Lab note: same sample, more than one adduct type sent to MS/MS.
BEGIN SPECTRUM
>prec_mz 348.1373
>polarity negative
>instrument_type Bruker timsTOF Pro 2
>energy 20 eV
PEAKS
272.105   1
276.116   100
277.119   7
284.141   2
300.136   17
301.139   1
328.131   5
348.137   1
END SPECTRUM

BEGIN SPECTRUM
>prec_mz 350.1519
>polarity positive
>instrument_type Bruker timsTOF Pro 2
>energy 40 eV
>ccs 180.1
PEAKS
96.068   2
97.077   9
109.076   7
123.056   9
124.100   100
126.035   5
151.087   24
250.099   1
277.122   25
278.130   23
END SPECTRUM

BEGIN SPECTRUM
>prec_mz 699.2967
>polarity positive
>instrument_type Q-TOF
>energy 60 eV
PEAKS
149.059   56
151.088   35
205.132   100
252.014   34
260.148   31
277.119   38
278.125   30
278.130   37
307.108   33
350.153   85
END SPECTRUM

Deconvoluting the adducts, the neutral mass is 349.1446 from 348.1373 as [M-H]-; 349.1446 from 350.1519 as [M+H]+; 349.1447 from 699.2967 as [2M+H]+.
Identify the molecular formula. C17H20FN3O4
Assign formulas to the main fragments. from the [2M+H]+ precursor, 278.130 C14H17FN3O2+, 149.059 C9H9O2+
In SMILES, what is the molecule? CCn1nc(C)c(C(=O)Nc2ccc(OC(C)C(=O)O)c(F)c2)c1C
